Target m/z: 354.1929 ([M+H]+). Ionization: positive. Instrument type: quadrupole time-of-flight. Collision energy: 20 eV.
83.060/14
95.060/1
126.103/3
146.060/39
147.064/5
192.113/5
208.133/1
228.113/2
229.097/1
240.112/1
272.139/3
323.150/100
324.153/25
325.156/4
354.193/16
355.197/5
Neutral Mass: 353.1852
Formula: C19H23N5O2
Fragments: 323.150 C18H19N4O2+; 272.139 C15H18N3O2+; 192.113 C10H14N3O+; 146.060 C9H8NO+; 83.060 C4H7N2+
Smiles: COc1ccc(CNC2CCC(=O)N(C)C2c2nccn2C)cc1C#N
